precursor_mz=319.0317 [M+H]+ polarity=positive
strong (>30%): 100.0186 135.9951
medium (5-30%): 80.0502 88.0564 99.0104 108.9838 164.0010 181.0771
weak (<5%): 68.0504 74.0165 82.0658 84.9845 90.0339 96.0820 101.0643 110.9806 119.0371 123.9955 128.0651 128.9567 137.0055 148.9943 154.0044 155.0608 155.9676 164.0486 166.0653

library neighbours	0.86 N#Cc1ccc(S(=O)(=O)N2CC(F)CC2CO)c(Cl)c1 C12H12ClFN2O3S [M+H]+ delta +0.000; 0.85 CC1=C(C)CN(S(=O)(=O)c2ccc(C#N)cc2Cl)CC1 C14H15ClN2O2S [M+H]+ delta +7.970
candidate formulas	C12H12ClFN2O3S (+1.0 ppm), C9H7FN4O8 (-1.2 ppm), C15H8F2N2O2S (-9.5 ppm); 94 CHNOPSFCl formulas within 10 ppm
formula	C12H12ClFN2O3S
fragments	135.9951 C7H3ClN+; 100.0186 C7H2N+; 88.0564 C4H7FN+
smiles	N#Cc1c(Cl)cccc1S(=O)(=O)N1CC(F)CC1CO
name	2-chloro-6-{[(2S,4S)-4-fluoro-2-(hydroxymethyl)pyrrolidin-1-yl]sulfonyl}benzonitrile
instrument	Bruker timsTOF Pro 2
collision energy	60 eV
ccs	168.9
